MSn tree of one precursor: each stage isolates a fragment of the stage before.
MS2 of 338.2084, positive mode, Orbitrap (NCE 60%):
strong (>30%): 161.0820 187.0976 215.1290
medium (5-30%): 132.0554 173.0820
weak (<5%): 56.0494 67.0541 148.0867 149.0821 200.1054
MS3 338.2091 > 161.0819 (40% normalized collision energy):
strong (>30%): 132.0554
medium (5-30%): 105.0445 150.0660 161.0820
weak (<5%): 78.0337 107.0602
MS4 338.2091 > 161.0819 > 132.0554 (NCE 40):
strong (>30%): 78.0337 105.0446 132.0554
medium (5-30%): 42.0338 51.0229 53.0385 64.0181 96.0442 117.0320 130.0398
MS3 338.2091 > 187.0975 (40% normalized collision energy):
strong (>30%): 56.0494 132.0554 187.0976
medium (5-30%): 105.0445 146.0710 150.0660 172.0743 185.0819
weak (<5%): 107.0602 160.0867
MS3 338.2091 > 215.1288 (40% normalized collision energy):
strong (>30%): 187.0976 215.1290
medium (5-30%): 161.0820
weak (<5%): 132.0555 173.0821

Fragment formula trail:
C18H24N7+ -(C10H15N3)-> C8H9N4+ -(CH3N)-> C7H6N3+
C18H24N7+ -(C8H13N3)-> C10H11N4+
C18H24N7+ -(C6H9N3)-> C12H15N4+
adduct: [M+H]+
formula: C18H23N7
smiles: n1cnc(N2CCCC(N(C)c3ncc(C)cn3)C2)c2ccn(C)c12
